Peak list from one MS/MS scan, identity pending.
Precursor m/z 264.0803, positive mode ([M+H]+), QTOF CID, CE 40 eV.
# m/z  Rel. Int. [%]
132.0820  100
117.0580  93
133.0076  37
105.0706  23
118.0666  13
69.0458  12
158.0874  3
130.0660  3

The [M+H]+ assignment implies a neutral mass of 264.0803 - 1.0073 = 263.0730 Da.
formula_candidates=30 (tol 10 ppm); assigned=C12H13N3O2S; error=+0.7 ppm; rdbe=8
Diagnostic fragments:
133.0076 C3H5N2O2S+, loss of C9H9N
132.0820 C9H10N+, loss of C3H4N2O2S
118.0666 C8H8N+, loss of C4H6N2O2S
117.0580 C8H7N+, loss of C4H7N2O2S
105.0706 C8H9+, loss of C4H5N3O2S
69.0458 C3H5N2+, loss of C9H9NO2S
Substructures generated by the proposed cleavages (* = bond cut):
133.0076 *S(=O)(=O)c1cn[nH]c1
132.0820 *N1CCc2c(C)cccc21
118.0666 *c1cccc2c1CCN2*
117.0580 *c1cccc2c1CCN2*
Correct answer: Cc1cccc2c1CCN2S(=O)(=O)c1cn[nH]c1 with formula C12H13N3O2S
Closely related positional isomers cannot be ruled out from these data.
